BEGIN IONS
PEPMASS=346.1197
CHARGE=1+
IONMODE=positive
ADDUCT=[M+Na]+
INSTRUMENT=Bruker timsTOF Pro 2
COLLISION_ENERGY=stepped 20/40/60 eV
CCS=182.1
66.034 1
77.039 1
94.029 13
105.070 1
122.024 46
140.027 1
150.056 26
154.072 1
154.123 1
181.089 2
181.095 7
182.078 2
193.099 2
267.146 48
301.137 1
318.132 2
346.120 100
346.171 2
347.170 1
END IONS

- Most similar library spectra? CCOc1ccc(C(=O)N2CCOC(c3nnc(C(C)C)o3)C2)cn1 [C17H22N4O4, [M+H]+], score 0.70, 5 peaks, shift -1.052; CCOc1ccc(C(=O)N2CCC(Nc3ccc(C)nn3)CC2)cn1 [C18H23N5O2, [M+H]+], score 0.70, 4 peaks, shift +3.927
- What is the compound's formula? C15H21N3O3S
- What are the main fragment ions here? 267.146 C15H20N2NaO+; 94.029 C5H4NO+
- Identify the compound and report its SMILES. CC1Cc2ccccc2N1C(=O)C1CCN(S(N)(=O)=O)CC1
